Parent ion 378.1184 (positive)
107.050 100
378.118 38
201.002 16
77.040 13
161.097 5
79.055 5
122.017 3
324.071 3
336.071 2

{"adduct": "[M+H]+", "candidate_formulas": "C19H20FNO4S (+3.8 ppm), C14H21ClFN5O2S (+6.0 ppm), C13H25F2NO5S2 (-8.2 ppm); 118 CHNOPSFCl formulas within 10 ppm", "formula": "C19H20FNO4S", "fragments": "201.002 C8H6FO3S+; 122.017 C7H3FO+", "smiles": "CS(=O)(=O)c1ccc(F)c(C(=O)N(Cc2cccc(O)c2)CC2CC2)c1", "instrument": "Bruker timsTOF Pro 2", "collision_energy": "20/40/60 eV combined", "ccs": "204.5"}
